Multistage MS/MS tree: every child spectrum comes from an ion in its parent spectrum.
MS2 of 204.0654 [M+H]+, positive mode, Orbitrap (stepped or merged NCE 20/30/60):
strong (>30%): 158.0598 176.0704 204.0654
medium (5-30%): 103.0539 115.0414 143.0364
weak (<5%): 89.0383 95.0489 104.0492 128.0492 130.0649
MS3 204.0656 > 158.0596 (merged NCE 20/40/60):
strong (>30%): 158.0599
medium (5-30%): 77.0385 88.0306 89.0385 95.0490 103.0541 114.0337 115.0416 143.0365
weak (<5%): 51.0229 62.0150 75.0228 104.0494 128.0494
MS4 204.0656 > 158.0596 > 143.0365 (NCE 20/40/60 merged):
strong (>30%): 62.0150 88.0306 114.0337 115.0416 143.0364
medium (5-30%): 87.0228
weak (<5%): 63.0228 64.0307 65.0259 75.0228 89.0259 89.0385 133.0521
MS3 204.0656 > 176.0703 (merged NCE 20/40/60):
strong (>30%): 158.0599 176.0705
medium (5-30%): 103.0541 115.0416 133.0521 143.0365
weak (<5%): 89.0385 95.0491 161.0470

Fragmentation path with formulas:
C11H10NO3+ -(CH2O2)-> C10H8NO+ -(CH3)-> C9H5NO+
C11H10NO3+ -(CO)-> C10H10NO2+
1. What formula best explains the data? C11H9NO3
2. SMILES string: c1(C(=O)O)ccc2cc(OC)ccc2n1
3. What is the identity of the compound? 6-methoxyquinoline-2-carboxylic Acid
